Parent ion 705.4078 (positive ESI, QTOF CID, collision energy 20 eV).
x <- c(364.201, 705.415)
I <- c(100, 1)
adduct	[2M+Na]+
formula	C20H27N3O2
